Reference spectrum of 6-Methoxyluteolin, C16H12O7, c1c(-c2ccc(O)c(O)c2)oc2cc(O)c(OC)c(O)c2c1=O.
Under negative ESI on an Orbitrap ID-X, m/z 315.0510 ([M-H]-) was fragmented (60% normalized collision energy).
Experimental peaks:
> 65.0032:100
> 110.0011:14
> 133.0296:22
> 134.0375:17
> 136.9882:64
> 199.0399:23
> 201.0191:32
> 227.0346:13
